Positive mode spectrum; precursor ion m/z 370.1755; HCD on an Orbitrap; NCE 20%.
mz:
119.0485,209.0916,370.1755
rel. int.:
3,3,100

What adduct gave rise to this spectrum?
[M+H]+
Mass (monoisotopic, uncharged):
369.1689
Formulas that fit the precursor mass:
C20H23N3O4 (-1.7 ppm), C15H23F4N3O3 (+1.8 ppm), C19H26F2NO2P (+3.5 ppm); 34 CHNOPSFCl formulas within 5 ppm
Formula:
C20H23N3O4
Calc. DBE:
11
What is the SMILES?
CCOc1cn2c(cc1=O)C(=O)N(CCNC(=O)c1ccccc1C)CC2
